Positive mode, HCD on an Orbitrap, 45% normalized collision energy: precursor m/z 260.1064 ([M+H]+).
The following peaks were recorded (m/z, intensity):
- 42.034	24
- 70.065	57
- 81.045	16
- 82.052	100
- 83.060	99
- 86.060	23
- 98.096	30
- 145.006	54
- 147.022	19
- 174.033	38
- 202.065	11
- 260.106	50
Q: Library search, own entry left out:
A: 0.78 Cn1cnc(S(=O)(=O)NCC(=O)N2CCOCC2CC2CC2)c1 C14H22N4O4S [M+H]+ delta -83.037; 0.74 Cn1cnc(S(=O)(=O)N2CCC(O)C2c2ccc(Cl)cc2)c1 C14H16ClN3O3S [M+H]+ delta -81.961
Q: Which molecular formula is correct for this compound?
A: C10H17N3O3S
Q: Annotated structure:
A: CC1CN(S(=O)(=O)c2cn(C)cn2)CCCO1
